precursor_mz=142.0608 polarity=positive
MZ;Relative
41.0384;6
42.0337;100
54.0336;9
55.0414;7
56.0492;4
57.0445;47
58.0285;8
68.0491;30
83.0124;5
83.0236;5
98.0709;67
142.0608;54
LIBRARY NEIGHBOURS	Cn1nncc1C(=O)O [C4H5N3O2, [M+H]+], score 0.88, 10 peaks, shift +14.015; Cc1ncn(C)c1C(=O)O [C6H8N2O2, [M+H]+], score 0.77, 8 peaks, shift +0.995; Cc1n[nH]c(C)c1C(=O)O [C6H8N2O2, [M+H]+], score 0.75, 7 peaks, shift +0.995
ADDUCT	[M+H]+
CANDIDATE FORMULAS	C5H7N3O2 (-2.1 ppm)
FORMULA	C5H7N3O2
SMILES	Cc1nnn(C)c1C(=O)O
INSTRUMENT	Orbitrap ID-X
COLLISION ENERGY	NCE 45
